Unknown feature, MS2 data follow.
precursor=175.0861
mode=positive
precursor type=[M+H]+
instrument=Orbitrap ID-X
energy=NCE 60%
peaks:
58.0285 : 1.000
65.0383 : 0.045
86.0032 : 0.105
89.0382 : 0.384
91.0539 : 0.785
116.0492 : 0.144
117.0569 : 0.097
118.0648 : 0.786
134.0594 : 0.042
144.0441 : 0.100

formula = C10H10N2O
class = Organoheterocyclic compounds > Indoles and derivatives
name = N-methyl-1H-indole-2-carboxamide
smiles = CNC(=O)c1cc2ccccc2[nH]1
